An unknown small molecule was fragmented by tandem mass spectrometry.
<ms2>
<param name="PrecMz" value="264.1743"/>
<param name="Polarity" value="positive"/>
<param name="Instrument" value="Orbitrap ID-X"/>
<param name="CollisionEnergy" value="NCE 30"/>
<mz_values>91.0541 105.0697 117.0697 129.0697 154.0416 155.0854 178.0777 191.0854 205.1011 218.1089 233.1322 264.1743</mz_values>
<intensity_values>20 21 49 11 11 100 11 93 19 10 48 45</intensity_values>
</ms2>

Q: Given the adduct [M+H]+, what is the neutral mass? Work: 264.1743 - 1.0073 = 263.1670 Da.
3 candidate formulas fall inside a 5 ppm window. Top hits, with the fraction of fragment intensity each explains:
C9H19F2N7 +0.1 ppm, 71%
C11H25N3O2S +1.0 ppm, 0%
C19H21N -1.4 ppm, 97%
The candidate C19H21N wins on explained fragment intensity; error -1.4 ppm, RDBE 10.
Key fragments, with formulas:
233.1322 C18H17+, loss of methylamine (CH5N)
191.0854 C15H11+, loss of C4H11N
155.0854 C12H11+, loss of C7H11N
117.0697 C9H9+, loss of C10H13N
105.0697 C8H9+, loss of C11H13N
Fragment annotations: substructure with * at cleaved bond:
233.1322 *CCCC1c2ccccc2C=Cc2ccccc21
191.0854 *C1c2ccccc2C=Cc2ccccc21
Assigned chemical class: Dibenzocycloheptenes
The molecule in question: protriptyline (C19H21N), SMILES CNCCCC1c2ccccc2C=Cc2ccccc21.
